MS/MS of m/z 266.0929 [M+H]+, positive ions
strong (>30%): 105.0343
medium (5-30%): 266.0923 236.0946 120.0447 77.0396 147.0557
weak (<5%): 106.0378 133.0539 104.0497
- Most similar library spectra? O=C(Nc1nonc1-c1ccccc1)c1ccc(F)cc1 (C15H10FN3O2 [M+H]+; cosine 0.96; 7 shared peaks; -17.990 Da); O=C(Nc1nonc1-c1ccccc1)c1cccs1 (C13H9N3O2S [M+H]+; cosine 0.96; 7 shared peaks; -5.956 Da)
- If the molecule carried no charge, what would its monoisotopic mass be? 265.0851
- Deduce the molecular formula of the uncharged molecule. C15H11N3O2
- Identify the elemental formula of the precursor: C15H12N3O2+
- What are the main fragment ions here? 147.0557 C8H7N2O+, 120.0447 C7H6NO+, 105.0343 C7H5O+, 77.0396 C6H5+
- Identify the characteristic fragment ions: 105.0343 = benzoyl; 77.0396 = phenyl
- Write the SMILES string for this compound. O=C(Nc1nonc1-c1ccccc1)c1ccccc1
- Which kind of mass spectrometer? Bruker timsTOF Pro 2
- Collision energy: 20 eV
- Collision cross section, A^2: 156.7
